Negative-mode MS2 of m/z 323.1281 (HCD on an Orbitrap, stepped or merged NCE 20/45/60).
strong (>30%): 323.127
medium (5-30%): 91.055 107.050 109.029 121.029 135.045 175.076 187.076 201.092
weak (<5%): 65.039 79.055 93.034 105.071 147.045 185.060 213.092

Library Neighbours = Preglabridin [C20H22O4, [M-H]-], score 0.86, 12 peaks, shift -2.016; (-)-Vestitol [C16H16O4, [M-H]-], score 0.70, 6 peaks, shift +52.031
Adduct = [M-H]-
Formula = C20H20O4
Fragments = 201.092 C13H13O2-, 135.045 C8H7O2-, 109.029 C6H5O2-, 107.050 C7H7O-, 91.055 C7H7-
Class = Isoflavonoids / Pyranoisoflavonoids
Smiles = CC1(C)C=Cc2c(ccc3c2OCC(c2ccc(O)cc2O)C3)O1
Name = Glabridin
Reported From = Glycyrrhiza glabra, Glycyrrhiza inflata, Glycyrrhiza uralensis
